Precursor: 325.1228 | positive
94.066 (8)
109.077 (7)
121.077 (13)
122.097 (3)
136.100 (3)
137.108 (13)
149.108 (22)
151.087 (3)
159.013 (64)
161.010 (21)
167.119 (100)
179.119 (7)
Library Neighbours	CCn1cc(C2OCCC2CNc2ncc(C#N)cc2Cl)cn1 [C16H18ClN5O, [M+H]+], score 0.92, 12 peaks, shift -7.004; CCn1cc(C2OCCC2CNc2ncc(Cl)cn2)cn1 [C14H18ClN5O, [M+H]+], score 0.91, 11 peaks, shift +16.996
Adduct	[M+H]+
Formula	C15H18ClFN4O
Precursor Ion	C15H19ClFN4O+
Rdbe	8
Smiles	CCn1cc(C2OCCC2CNc2ncc(Cl)cc2F)cn1
Instrument	Bruker timsTOF Pro 2
Collision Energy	40 eV
Ccs	172.2
